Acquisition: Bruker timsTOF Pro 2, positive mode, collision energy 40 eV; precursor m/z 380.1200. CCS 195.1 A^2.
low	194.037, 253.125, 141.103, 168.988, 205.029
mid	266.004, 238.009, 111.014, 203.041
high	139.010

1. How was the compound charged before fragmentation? [M+H]+
2. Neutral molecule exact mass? 379.1121
3. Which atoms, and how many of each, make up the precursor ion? C18H23ClN3O2S+
4. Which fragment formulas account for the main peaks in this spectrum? 266.004 C12H9ClNO2S+, 238.009 C11H9ClNOS+, 111.014 C5H5NS+
5. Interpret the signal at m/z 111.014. C5H5NS+
6. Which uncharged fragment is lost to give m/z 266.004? C6H14N2
7. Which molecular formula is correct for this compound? C18H22ClN3O2S
8. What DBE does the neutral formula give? 9
9. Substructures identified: amide; secondary amine; benzene ring; pyrrolidine; thiazole; aryl chloride
10. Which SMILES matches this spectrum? CNCC1CCN(C(=O)c2sc(COc3ccc(Cl)cc3)nc2C)C1
